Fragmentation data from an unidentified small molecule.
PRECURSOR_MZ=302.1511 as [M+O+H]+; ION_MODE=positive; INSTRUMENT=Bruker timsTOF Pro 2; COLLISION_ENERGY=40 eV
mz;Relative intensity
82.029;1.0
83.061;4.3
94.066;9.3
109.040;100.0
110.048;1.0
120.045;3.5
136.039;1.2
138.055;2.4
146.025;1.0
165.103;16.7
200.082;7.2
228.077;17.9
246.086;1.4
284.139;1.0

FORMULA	C16H19N3O2
SMILES	COc1ccc2c(c1)CCN(c1cc(O)nc(C)n1)CC2
